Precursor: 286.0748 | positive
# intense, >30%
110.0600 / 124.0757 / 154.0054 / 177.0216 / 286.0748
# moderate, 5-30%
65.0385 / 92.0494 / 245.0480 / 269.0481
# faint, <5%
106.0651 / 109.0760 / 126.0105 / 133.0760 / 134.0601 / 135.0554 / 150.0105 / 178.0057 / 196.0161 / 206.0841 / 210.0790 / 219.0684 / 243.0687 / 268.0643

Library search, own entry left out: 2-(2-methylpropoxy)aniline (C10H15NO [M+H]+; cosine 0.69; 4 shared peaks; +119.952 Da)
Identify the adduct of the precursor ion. [M+H]+
Formulas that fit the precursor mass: C12H13ClFN3O2 (-1.8 ppm), C15H12ClN3O (+2.2 ppm), C9H16FNO6S (-2.5 ppm); 16 CHNOPSFCl formulas within 5 ppm
Composition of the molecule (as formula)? C15H12ClN3O
For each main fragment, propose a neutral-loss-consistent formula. 269.0481 C15H10ClN2O+, 178.0057 C9H5ClNO+, 177.0216 C9H6ClN2+, 133.0760 C8H9N2+, 92.0494 C6H6N+
Structure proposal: Cc1ccc(-n2c(C)nc3cc(Cl)ccc3c2=O)nc1
Which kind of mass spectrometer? Orbitrap ID-X
Which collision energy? NCE 45
